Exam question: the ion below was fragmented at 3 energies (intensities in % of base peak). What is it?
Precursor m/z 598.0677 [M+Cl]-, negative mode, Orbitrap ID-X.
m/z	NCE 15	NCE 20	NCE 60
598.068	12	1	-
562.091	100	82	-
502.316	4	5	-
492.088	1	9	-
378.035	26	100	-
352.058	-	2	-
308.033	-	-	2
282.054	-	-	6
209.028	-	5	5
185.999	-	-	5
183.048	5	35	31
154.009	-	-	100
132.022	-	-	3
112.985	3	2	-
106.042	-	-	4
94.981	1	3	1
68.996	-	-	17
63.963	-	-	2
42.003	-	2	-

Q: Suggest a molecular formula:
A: C25H20F7NO4S
Q: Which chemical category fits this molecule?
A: Biphenyls and derivatives
Q: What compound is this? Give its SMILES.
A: CCS(=O)(=O)c1ccc(CC(=O)Nc2ccc(-c3ccc(C(O)(C(F)(F)F)C(F)(F)F)cc3F)cc2)cc1
